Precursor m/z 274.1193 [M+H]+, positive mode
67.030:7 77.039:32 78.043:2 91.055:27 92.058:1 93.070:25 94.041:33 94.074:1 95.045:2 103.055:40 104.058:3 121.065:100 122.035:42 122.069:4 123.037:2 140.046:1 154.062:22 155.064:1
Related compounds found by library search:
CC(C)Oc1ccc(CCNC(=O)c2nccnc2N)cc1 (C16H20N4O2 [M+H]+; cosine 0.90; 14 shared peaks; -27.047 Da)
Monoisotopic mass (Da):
273.1113
Identify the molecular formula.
C14H15N3O3
Fragment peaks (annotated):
154.062 C6H8N3O2+; 122.035 C5H4N3O+; 121.065 C8H9O+; 103.055 C8H7+; 94.041 C4H4N3+; 93.070 C7H9+; 91.055 C7H7+; 77.039 C6H5+
Anything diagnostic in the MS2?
91.055 = benzyl/tropylium; 77.039 = phenyl
What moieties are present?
ester, phenol, methoxy, benzene ring
Tentative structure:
COC(=O)c1ccc(NC(C)c2cccc(O)c2)nn1
Instrument:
Bruker timsTOF Pro 2
Energy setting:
40 eV
Collision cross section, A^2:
165.9
